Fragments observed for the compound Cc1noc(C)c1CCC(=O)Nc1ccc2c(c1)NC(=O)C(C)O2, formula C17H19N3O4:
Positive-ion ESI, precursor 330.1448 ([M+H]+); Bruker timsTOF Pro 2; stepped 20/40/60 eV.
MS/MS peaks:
TALL (>30%) at m/z 110.0605 [C6H8NO+]; 330.1452 [C17H20N3O4+].
MEDIUM (5-30%) at m/z 108.0448 [C6H6NO+]; 152.0710 [C8H10NO2+]; 177.0665 [C9H9N2O2+]; 179.0819 [C9H11N2O2+]; 215.0819 [C12H11N2O2+]; 302.1502 [C16H20N3O3+].
